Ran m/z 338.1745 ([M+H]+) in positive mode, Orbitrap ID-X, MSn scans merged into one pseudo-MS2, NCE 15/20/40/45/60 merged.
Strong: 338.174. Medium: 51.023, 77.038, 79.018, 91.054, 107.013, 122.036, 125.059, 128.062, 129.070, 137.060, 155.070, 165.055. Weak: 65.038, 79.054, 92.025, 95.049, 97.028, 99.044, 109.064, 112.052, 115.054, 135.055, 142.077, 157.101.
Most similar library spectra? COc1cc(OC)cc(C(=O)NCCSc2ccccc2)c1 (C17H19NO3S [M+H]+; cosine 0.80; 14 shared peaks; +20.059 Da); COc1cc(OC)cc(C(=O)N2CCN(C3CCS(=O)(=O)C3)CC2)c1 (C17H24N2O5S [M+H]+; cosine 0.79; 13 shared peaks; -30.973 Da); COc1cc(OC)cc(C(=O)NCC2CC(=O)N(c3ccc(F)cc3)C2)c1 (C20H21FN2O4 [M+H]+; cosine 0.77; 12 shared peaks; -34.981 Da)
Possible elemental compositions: C15H24N5O2P (+1.4 ppm), C21H23NO3 (-1.7 ppm), C12H25FN5O3P (-2.0 ppm), C16H32ClNS2 (+2.2 ppm), C14H20FN7O2 (+2.9 ppm); 21 CHNOPSFCl formulas within 5 ppm
What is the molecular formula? C21H23NO3
Precursor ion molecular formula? C21H24NO3+
Exercise: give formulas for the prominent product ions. 165.055 C9H9O3+; 122.036 C7H6O2+; 79.018 C5H3O+
Which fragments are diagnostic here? 91.054 = benzyl/tropylium; 77.038 = phenyl
Detected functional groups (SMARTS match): amide; methoxy; benzene ring
Proposed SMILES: COc1cc(OC)cc(C(=O)N2CC3(CC(c4ccccc4)C3)C2)c1
